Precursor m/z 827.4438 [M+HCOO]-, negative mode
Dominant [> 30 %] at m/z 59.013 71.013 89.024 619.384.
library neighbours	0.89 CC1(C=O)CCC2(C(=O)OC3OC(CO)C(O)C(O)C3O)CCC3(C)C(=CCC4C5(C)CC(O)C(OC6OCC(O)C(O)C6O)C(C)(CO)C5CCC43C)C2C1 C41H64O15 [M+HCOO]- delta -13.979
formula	C41H66O14
class	Prenol lipids / Terpene glycosides
np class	Terpenoids / Triterpenoids / Oleanane triterpenoids
groups	ester, alcohol, glycoside
name	3-Ara-28-Glc-Bayogenin
smiles	CC1(C)CCC2(C(=O)OC3OC(CO)C(O)C(O)C3O)CCC3(C)C(=CCC4C5(C)CC(O)C(OC6OCC(O)C(O)C6O)C(C)(CO)C5CCC43C)C2C1
reported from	Medicago arabica
instrument	Orbitrap ID-X
collision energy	NCE 60
